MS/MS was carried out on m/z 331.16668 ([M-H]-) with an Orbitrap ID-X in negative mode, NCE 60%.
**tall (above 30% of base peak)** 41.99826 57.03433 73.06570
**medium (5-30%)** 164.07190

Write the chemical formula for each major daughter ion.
73.06570 C4H9O-, 57.03433 C3H5O-, 41.99826 CNO-
Annotation, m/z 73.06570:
C4H9O-
Anyone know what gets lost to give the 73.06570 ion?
C14H14N2O3
Which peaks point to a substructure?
41.99826 = cyanate
Which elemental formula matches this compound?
C18H24N2O4
Functional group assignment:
carboxylic acid, tertiary amine, carbamate, benzene ring, piperazine, pyrrolidine
Putative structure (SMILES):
CC(C)(C)OC(=O)N1CC2CC1C(C(=O)O)N2Cc1ccccc1
